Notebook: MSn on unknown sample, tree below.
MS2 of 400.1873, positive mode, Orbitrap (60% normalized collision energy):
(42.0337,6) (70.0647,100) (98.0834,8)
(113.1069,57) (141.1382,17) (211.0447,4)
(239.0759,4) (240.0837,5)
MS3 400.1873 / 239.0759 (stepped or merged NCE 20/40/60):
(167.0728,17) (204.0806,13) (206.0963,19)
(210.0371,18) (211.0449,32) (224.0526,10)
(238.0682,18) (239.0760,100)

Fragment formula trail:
C22H30N3S2+, minus C7H17N2S gives C15H13NS+
What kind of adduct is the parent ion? [M+H]+
Formula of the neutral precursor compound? C22H29N3S2
What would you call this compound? thiethylperazine
Please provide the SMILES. CCSc1ccc2c(c1)N(CCCN1CCN(C)CC1)c1ccccc1S2
